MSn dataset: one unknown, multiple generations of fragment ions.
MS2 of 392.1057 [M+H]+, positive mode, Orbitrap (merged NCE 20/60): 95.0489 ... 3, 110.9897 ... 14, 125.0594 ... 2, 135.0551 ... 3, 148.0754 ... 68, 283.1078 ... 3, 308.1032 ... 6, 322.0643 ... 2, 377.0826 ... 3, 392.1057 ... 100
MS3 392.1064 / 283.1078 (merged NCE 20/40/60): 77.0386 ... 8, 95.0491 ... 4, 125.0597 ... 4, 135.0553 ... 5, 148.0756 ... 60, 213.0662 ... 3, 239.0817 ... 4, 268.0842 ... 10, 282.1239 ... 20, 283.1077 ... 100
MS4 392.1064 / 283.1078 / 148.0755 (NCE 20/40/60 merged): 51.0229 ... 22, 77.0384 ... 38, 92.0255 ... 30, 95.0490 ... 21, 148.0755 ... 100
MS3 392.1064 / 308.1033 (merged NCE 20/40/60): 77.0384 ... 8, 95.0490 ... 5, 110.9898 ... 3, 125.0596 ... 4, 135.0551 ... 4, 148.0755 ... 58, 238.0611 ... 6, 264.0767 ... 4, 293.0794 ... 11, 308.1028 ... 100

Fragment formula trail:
C21H18N3O3S+, minus C4H4S gives C17H14N3O3+
{"formula": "C21H17N3O3S", "smiles": "COc1ccc(-n2c(C)nc3ccc(NC(=O)c4cccs4)cc3c2=O)cc1"}
